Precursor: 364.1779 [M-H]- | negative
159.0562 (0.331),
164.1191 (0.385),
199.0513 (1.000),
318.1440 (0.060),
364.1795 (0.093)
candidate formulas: C20H23N5O2 (0.0 ppm), C15H26F3N5S (-2.5 ppm), C9H26ClF2N9O2 (-3.9 ppm), C17H29F2NO3S (+4.3 ppm); 20 CHNOPSFCl formulas within 5 ppm
formula: C20H23N5O2
fragments: 199.0513 C11H7N2O2-, 164.1191 C9H14N3-, 159.0562 C9H7N2O-
smiles: Cc1cc(C2CCCN(C(=O)Cn3cc(C(N)=O)c4ccccc43)C2)n[nH]1
instrument: Orbitrap ID-X
collision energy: 30% (normalized)
